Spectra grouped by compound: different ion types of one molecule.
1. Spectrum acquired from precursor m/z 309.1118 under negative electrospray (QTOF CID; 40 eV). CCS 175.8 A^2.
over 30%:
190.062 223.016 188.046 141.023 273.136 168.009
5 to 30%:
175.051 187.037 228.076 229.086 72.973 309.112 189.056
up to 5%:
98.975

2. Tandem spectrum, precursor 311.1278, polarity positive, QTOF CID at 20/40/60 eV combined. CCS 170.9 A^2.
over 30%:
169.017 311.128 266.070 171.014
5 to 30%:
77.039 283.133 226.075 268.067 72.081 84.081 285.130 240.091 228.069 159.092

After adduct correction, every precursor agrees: 310.1191 from 309.1118 as [M-H]-; 310.1205 from 311.1278 as [M+H]+.
Question: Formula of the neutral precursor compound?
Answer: C14H19ClN4O2
Question: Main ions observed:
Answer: from the [M+H]+ precursor, 283.133 C13H20ClN4O+; 266.070 C12H13ClN3O2+; 226.075 C10H13ClN3O+; 169.017 C7H6ClN2O+; 72.081 C4H10N+
Question: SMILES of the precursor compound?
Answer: C1(c2n[nH]c(C(=O)N3CCCN(CC)C(=O)C3)c2Cl)CC1
